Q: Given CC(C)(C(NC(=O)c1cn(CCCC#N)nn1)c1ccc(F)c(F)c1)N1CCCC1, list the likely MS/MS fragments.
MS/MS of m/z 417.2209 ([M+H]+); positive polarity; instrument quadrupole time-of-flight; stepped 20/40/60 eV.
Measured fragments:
{"mz": [72.0824, 112.1134, 127.0370, 135.0563, 147.0616, 167.0677, 224.0893, 238.1411, 249.0842, 318.1425, 346.1490, 417.2221], "intensity": [5, 9, 16, 4, 3, 36, 4, 5, 3, 3, 15, 100], "ann": ["C4H10N+", "C7H14N+", "", "", "", "", "C12H12F2NO+", "C14H18F2N+", "", "", "C17H18F2N5O+", "C21H27F2N6O+"]}
Collision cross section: 200.3
